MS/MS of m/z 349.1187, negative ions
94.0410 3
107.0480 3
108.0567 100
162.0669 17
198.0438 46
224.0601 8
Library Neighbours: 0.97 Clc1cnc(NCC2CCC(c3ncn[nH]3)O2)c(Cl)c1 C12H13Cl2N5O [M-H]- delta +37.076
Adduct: [M-H]-
Formula: C15H19ClN6O2
Precursor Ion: C15H18ClN6O2-
Fragments: 198.0438 C8H9ClN3O-; 162.0669 C8H8N3O-; 108.0567 C5H6N3-
Smiles: CN(C)C(=O)c1cnc(NCC2CCC(c3ncn[nH]3)O2)c(Cl)c1
Instrument: Bruker timsTOF Pro 2
Collision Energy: 40 eV
Ccs: 186.1
